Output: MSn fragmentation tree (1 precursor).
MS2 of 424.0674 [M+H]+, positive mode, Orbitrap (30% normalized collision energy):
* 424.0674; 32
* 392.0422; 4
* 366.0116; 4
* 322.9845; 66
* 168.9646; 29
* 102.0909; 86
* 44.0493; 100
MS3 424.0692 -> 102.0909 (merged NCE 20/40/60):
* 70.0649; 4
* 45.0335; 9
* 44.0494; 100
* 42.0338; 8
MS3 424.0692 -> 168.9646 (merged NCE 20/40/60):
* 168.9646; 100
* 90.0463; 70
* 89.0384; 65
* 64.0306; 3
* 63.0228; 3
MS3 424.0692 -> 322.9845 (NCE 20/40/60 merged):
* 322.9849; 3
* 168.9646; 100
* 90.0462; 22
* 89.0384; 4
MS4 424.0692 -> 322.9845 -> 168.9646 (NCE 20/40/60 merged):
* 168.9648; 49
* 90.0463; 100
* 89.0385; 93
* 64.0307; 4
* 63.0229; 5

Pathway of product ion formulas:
C18H23BrN3O2S+ -(C13H11BrN2OS)-> C5H12NO+
C18H23BrN3O2S+ -(C11H17N3O2S)-> C7H6Br+
C18H23BrN3O2S+ -(C5H11NO)-> C13H12BrN2OS+ -(C6H6N2OS)-> C7H6Br+
Neutral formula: C18H22BrN3O2S. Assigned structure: COCCCN1CCc2[nH]c(SCc3cccc(Br)c3)nc(=O)c2C1.
